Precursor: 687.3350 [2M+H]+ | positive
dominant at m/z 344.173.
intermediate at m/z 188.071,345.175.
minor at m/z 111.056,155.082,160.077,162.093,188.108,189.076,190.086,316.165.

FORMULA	C17H21N5O3
FRAGMENTS	344.173 C17H22N5O3+; 111.056 C5H7N2O+
SMILES	COc1ccc(-n2nnc(C(=O)N3CCOC4CNCC43)c2C)cc1
NAME	4-[(4aR,7aS)-octahydropyrrolo[3,4-b][1,4]oxazine-4-carbonyl]-1-(4-methoxyphenyl)-5-methyl-1H-1,2,3-triazole
INSTRUMENT	Bruker timsTOF Pro 2
COLLISION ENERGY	40 eV
CCS	264.0
